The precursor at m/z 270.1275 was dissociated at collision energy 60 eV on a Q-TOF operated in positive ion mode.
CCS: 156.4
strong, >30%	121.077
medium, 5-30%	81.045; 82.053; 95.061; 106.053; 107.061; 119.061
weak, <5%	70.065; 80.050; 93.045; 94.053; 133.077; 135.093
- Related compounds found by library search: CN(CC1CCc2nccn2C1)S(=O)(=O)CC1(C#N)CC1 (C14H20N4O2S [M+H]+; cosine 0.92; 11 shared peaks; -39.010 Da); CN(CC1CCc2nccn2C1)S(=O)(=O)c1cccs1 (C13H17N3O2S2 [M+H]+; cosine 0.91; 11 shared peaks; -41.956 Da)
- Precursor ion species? [M+H]+
- Deduce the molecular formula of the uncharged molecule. C12H19N3O2S
- Ion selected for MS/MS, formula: C12H20N3O2S+
- Note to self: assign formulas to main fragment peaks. 121.077 C7H9N2+, 95.061 C5H7N2+, 81.045 C4H5N2+
- Tentative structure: S(=O)(=O)(C1CC1)N(C)CC1CCc2nccn2C1
- Identify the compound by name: N-({5H,6H,7H,8H-imidazo[1,2-a]pyridin-6-yl}methyl)-N-methylcyclopropanesulfonamide
